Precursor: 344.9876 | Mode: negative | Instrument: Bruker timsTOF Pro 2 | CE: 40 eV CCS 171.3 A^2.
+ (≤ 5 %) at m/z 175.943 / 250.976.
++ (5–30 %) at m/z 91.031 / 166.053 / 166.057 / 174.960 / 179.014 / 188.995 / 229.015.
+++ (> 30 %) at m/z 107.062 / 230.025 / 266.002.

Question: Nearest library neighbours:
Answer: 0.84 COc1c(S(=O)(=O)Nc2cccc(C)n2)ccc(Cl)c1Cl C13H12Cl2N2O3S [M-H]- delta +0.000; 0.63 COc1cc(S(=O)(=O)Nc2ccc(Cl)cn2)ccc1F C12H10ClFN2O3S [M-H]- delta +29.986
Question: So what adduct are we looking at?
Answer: [M-H]-
Question: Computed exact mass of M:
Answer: 345.9946
Question: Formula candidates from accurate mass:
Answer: C13H12Cl2N2O3S (+0.9 ppm), C9H4F6N4O2S (-3.0 ppm), C14H5Cl2FN6 (+3.5 ppm), C13H5F3O8 (+3.5 ppm); 139 CHNOPSFCl formulas within 10 ppm
Question: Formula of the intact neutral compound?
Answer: C13H12Cl2N2O3S
Question: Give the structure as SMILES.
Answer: COc1cc(Cl)c(S(=O)(=O)Nc2cccc(C)n2)cc1Cl
Question: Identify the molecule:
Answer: 2,5-dichloro-4-methoxy-N-(6-methylpyridin-2-yl)benzene-1-sulfonamide
